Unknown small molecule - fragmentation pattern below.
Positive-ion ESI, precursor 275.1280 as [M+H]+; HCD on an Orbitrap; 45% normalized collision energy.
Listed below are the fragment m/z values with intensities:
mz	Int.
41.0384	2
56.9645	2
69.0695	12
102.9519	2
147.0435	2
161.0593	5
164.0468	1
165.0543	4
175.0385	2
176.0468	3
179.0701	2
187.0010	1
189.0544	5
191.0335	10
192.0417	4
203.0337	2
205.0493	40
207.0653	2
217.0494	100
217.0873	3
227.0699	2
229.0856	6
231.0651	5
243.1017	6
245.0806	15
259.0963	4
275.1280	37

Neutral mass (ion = [M+H]+): 275.1280 - 1.0073 = 274.1207 Da.
Q: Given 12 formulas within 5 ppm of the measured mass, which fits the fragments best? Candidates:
C7H20FN4O4P +0.4 ppm, 94%
C16H18O4 +0.8 ppm, 96%
C14H20F2OS +1.6 ppm, 94%
C14H20F2OS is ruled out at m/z 161.0593, a fragment that C16H18O4 explains as C10H9O2+.
Fragment-based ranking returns C16H18O4; error = +0.8 ppm, RDBE = 8.
Main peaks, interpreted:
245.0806 C14H13O4+, loss of C2H6
243.1017 C15H15O3+, loss of methanol (CH4O)
229.0856 C14H13O3+, loss of C2H6O
217.0494 C12H9O4+, loss of C4H10
205.0493 C11H9O4+, loss of C5H10
191.0335 C10H7O4+, loss of C6H12
189.0544 C11H9O3+, loss of C5H10O
161.0593 C10H9O2+, loss of C6H10O2
69.0695 C5H9+, loss of C11H10O4; prenyl cation
Each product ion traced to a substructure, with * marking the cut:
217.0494 *Cc1c(OC)cc2oc(=O)ccc2c1OC
205.0493 *c1c(OC)cc2oc(=O)ccc2c1OC
69.0695 *CC=C(C)C
Natural-product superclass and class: Shikimates and Phenylpropanoids; Coumarins
Best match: Toddaculin (C16H18O4), SMILES COc1cc2oc(=O)ccc2c(OC)c1CC=C(C)C
